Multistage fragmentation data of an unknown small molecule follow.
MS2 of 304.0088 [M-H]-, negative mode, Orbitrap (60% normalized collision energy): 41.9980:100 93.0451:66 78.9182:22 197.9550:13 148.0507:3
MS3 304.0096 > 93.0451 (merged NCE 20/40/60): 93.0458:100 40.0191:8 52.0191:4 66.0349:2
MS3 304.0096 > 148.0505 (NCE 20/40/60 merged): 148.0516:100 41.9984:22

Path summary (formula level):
C13H11BrN3O- -(C8H6BrNO)-> C5H5N2-
C13H11BrN3O- -(C6H5Br)-> C7H6N3O-
Q: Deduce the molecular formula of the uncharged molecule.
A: C13H12BrN3O
Q: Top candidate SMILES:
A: O=C(c1ccc(Br)cc1)N1CCc2nc[nH]c2C1
